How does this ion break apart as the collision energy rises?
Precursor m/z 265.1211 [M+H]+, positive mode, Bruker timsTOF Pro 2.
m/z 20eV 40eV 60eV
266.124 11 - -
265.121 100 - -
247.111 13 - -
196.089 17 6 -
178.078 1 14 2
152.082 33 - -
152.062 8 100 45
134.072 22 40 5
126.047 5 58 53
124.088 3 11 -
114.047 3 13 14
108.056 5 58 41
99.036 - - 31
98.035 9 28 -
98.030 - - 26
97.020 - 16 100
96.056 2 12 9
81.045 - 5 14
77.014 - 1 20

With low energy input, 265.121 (C11H14FN6O+) is the prominent product ion; with high energy input, 97.020 (C4H2FN2+) is.
{"fragments": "247.111 C11H12FN6+, 196.089 C9H11FN3O+, 178.078 C9H9FN3+, 152.082 C7H10N3O+, 152.062 C7H7FN3+, 134.072 C7H8N3+, 126.047 C5H5FN3+, 114.047 C4H5FN3+", "formula": "C11H13FN6O", "smiles": "Fc1cnc(NCC2CCC(c3ncn[nH]3)O2)nc1"}
